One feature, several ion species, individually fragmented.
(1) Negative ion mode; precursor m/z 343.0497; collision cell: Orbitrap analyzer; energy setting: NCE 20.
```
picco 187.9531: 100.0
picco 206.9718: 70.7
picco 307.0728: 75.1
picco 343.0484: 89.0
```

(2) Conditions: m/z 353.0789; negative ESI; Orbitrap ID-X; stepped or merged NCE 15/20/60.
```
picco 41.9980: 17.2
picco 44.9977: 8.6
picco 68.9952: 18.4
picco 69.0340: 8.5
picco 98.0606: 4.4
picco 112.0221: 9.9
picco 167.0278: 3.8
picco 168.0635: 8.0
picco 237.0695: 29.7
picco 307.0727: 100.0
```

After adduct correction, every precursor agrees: 308.0803 from 343.0497 as [M+Cl]-, 308.0807 from 353.0789 as [M+HCOO]-.
Suggest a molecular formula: C12H15F3N2O2S
Fragmentation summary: from the [M+Cl]- precursor, 307.0728 C12H14F3N2O2S-
Connectivity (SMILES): C(=O)(Nc1cscc1C)N1CCC(O)(C(F)(F)F)CC1
